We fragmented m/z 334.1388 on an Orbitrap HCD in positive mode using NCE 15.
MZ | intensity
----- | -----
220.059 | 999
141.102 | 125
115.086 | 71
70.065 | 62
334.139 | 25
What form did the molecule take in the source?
[M+H]+
Monoisotopic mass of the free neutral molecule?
333.1311
Best-fit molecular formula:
C17H20FN3OS
Canonical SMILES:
Cc1nc(-c2ccc(F)cc2)sc1C(C)NC(=O)C1CCCN1
